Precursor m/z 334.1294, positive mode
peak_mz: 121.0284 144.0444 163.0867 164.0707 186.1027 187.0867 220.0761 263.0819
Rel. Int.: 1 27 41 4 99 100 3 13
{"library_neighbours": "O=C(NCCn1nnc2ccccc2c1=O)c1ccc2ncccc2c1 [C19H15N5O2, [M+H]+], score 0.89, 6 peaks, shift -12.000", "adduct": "[M+H]+", "formula": "C18H15N5O2", "fragments": "187.0867 C11H11N2O+, 144.0444 C9H6NO+", "groups": "amide, benzene ring, indole", "smiles": "O=C(NCCn1nnc2ccccc2c1=O)c1c[nH]c2ccccc12", "instrument": "Orbitrap ID-X", "collision_energy": "20% (normalized)"}
